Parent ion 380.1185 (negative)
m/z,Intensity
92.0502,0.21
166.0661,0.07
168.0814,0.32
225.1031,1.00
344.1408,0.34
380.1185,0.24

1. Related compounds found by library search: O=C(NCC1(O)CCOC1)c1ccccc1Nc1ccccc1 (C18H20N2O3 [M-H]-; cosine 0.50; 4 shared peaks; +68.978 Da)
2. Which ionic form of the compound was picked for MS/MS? [M+Cl]-
3. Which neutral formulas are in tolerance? C15H24ClF4NO (+2.4 ppm), C21H19N3O2 (+4.0 ppm), C13H20F5N3O2 (+4.4 ppm); 28 CHNOPSFCl formulas within 5 ppm
4. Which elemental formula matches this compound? C21H19N3O2
5. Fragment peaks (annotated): 344.1408 C21H18N3O2-, 225.1031 C14H13N2O-, 168.0814 C12H10N-, 166.0661 C12H8N-, 92.0502 C6H6N-
6. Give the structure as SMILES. CN(C(=O)c1cccc(NC(=O)Nc2ccccc2)c1)c1ccccc1
7. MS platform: Orbitrap ID-X, MSn scans merged into one pseudo-MS2
8. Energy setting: NCE 15/20/40/60 merged
